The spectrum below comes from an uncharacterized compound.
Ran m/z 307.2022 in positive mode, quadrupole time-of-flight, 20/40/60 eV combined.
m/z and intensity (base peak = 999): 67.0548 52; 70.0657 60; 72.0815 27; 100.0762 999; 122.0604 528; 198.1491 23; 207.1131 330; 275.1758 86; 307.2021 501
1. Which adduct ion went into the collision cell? [M+H]+
2. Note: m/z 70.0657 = C4H8N+
3. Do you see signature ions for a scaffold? 100.0762 = methylene-morpholinium
4. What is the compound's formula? C17H26N2O3
5. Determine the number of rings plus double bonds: 6
6. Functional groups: methoxy, tertiary amine, morpholine
7. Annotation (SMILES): C1(OC)CCCC1C1COCCN1Cc1ncc(C2CC2)o1
